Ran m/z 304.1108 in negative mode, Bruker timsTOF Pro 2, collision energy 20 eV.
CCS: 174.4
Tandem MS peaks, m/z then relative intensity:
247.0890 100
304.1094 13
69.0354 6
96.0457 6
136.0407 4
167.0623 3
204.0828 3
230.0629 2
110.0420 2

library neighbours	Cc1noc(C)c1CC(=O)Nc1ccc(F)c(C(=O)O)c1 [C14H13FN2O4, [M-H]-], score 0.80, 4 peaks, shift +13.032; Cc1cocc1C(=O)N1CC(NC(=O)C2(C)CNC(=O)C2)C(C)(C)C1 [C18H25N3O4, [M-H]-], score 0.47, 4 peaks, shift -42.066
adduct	[M-H]-
neutral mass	305.1176
candidate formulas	C15H16FN3O3 (+1.7 ppm), C13H21FNO4P (-3.8 ppm), C11H20F4NO2P (+4.3 ppm), C11H22ClF2NO4 (-8.1 ppm), C13H15F4N3O (+9.7 ppm); 41 CHNOPSFCl formulas within 10 ppm
formula	C15H16FN3O3
precursor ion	C15H15FN3O3-
fragments	247.0890 C13H12FN2O2-; 96.0457 C5H6NO-; 69.0354 C4H5O-
groups	amide; imide; aniline nitrogen; urea; benzene ring; furan; aryl fluoride
smiles	C(C(=O)NC(=O)NC)N(Cc1ccco1)c1cccc(F)c1
